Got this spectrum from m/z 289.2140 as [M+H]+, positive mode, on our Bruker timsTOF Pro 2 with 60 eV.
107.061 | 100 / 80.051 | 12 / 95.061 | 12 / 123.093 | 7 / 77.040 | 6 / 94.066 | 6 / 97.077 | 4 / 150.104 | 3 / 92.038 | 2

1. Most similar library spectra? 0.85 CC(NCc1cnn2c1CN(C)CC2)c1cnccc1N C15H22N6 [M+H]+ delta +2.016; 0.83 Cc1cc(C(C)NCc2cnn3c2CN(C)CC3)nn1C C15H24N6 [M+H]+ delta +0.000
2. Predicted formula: C15H24N6
3. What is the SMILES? c1cnc(C(C)NCc2cnn3c2CN(C)CC3)n1CC
4. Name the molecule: [1-(1-ethyl-1H-imidazol-2-yl)ethyl]({5-methyl-4H,5H,6H,7H-pyrazolo[1,5-a]pyrazin-3-yl}methyl)amine
